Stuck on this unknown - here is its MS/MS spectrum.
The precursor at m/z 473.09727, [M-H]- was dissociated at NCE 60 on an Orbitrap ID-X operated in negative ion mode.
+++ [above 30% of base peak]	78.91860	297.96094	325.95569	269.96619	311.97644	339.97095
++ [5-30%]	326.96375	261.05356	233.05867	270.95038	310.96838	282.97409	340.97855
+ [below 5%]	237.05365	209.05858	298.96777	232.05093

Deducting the [M-H]- adduct from the precursor gives 473.09727 + 1.0073 = 474.1045 Da.
The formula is C22H24BrFN4O2 (-4.5 ppm, RDBE 12).
Reading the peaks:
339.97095 C15H7BrN3O2-, loss of C7H16FN
326.96375 C14H6BrN3O2-, loss of C8H17FN
325.95569 C14H5BrN3O2-, loss of C8H18FN
311.97644 C14H7BrN3O-, loss of C8H16FNO
78.91860 Br-, loss of C22H23FN4O2; bromide
Cleaved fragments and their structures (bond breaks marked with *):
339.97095 *Oc1cc2ncnc(Nc3ccc(Br)cc3*)c2cc1OC
What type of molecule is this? Benzodiazines
So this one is Vandetanib, C22H24BrFN4O2, with SMILES COc1cc2c(Nc3ccc(Br)cc3F)ncnc2cc1OCC1CCN(C)CC1.
